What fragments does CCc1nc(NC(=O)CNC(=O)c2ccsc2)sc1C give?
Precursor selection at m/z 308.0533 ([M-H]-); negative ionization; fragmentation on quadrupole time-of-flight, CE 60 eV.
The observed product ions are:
Dominant, above 30% of base peak: 112.010 | Intermediate, 5-30%: 165.996; 141.050; 126.026; 122.011; 122.007; 121.000; 94.996; 82.996 | Minor, below 5%: 114.039; 111.001; 107.060
CCS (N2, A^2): 175.8
